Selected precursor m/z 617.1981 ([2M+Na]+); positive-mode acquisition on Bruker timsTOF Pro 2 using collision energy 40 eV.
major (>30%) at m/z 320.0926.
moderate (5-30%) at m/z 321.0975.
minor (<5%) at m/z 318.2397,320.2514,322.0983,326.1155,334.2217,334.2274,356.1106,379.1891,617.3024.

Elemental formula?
C14H19NO4S
Major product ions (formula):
320.0926 C14H19NNaO4S+
